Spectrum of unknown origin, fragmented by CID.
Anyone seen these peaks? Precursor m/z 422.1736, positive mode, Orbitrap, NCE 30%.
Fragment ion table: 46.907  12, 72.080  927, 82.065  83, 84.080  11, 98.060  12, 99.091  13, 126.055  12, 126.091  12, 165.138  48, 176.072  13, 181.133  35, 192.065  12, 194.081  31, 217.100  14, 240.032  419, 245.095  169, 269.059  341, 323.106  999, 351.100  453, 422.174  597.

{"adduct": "[M+H]+", "formula": "C20H27N3O5S", "smiles": "CCC1Oc2ccc(S(=O)(=O)N3CCC(C(=O)N4CCCC4)CC3)cc2NC1=O", "name": "2-ETHYL-6-{[4-(PYRROLIDINE-1-CARBONYL)PIPERIDIN-1-YL]SULFONYL}-3,4-DIHYDRO-2H-1,4-BENZOXAZIN-3-ONE"}
